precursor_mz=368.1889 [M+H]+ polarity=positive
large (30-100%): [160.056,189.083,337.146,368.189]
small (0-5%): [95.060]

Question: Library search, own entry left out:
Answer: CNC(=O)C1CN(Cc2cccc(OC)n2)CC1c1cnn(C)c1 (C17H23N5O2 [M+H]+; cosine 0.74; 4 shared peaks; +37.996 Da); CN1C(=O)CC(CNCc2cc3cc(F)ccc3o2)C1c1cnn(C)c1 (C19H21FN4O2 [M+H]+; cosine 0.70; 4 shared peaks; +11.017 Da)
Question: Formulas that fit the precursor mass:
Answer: C20H22FN5O (+2.1 ppm), C14H24F3N5O3 (-4.1 ppm), C17H26FN5OS (-7.0 ppm); 48 CHNOPSFCl formulas within 10 ppm
Question: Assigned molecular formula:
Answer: C20H22FN5O
Question: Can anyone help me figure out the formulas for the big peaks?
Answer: 337.146 C19H18FN4O+; 189.083 C11H10FN2+; 160.056 C10H7FN+
Question: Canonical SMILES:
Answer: CN1C(=O)CC(CNCc2ccc(F)c3cccnc23)C1c1cnn(C)c1
Question: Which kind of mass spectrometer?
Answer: Bruker timsTOF Pro 2
Question: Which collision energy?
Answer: 20 eV
Question: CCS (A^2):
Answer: 187.0
